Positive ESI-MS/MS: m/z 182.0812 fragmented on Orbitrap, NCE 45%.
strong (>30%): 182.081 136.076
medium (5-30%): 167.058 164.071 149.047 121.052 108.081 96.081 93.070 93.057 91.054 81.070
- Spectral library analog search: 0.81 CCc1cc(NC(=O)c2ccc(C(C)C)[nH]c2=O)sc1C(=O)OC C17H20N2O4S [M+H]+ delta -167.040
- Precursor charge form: [M+H]+
- State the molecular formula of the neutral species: C9H11NO3
- Assigned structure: c1(=O)[nH]c(C(C)C)ccc1C(=O)O
